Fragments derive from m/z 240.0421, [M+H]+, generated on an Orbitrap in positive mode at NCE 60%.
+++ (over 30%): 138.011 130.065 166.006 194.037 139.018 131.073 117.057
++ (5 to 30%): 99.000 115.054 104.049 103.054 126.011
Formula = C11H10ClNO3
Smiles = O=C(O)c1cc(N2CCCC2=O)ccc1Cl
Name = 2-CHLORO-5-(2-OXOPYRROLIDIN-1-YL)BENZOIC ACID
